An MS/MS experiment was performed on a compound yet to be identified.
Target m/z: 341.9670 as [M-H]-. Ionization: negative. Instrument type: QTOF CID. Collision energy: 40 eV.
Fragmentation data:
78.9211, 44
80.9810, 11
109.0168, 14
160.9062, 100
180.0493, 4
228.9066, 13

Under [M-H]-, neutral M equals 341.9670 + 1.0073 = 342.9743 Da.
The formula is C10H10BrN5O2S (+1.2 ppm, RDBE 8).
Working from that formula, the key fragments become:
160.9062 C4H2BrS-, loss of C6H7N5O2
109.0168 C3HN4O-, loss of C7H8BrNOS
80.9810 C4HS-, loss of C6H8BrN5O2
Which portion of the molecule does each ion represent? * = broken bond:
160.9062 *c1ccc(Br)s1
109.0168 *C(=O)Nc1ncn(*)n1
80.9810 *c1ccc(*)s1
Identification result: 5-bromo-N-{1-[(methylcarbamoyl)methyl]-1H-1,2,4-triazol-3-yl}thiophene-2-carboxamide (C10H10BrN5O2S) with SMILES CNC(=O)Cn1cnc(NC(=O)c2ccc(Br)s2)n1.
